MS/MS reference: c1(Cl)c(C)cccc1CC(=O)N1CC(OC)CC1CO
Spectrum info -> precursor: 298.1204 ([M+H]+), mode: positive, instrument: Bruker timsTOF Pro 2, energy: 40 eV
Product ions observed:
#,mass,Abundance
1,80.0505,2
2,82.0663,13
3,100.0767,14
4,103.0550,7
5,114.0922,11
6,132.1027,18
7,139.0316,100
